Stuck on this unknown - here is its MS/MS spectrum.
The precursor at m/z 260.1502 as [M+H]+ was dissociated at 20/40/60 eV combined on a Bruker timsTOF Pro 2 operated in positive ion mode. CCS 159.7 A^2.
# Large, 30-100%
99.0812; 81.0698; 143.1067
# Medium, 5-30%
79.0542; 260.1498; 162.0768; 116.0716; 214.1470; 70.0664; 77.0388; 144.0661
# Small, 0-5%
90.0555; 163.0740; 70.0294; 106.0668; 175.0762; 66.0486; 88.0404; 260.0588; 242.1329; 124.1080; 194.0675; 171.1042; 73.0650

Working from [M+H]+: M = 260.1502 - 1.0073 = 259.1429 Da.
Candidates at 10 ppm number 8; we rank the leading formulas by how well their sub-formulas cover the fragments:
C12H21NO5 +3.7 ppm, 94%
C10H18FN5O2 -5.9 ppm, 93%
C11H22N3O2P -7.9 ppm, 91%
C13H17N5O -1.5 ppm, 88%
Final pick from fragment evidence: C12H21NO5, at +3.7 ppm, RDBE 3.
Diagnostic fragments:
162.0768 C6H12NO4+, loss of C6H10O
143.1067 C8H15O2+, loss of C4H7NO3
116.0716 C5H10NO2+, loss of C7H12O3
99.0812 C6H11O+, loss of C6H11NO4
81.0698 C6H9+, loss of C6H13NO5
79.0542 C6H7+, loss of C6H15NO5
70.0664 C4H8N+, loss of C8H14O5
Fragment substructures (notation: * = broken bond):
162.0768 *OC(C)C(=O)NC(C)C(=O)O
143.1067 *C(C)OCC1CCCCO1
116.0716 *OC(C)C(=O)NC(*)C
99.0812 *CC1CCCCO1
With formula C12H21NO5, the structure that explains the spectrum is CC(NC(=O)C(C)OCC1CCCCO1)C(=O)O.
